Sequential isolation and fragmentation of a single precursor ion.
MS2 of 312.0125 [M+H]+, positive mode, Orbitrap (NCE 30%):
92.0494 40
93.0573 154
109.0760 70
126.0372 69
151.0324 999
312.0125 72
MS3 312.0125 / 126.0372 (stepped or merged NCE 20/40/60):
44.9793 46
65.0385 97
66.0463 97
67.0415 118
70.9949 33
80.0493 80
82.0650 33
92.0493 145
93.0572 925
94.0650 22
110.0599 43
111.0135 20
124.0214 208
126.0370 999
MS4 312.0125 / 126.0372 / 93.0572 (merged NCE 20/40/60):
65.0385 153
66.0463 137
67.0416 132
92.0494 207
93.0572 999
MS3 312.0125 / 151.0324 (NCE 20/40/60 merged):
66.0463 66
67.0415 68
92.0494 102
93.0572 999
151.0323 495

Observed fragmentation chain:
C13H12Cl2N3S+, minus C6H5Cl2N gives C7H7N2S+
Formula	C13H11Cl2N3S
Smiles	SC(=NCc1cccnc1)Nc1ccc(Cl)c(Cl)c1
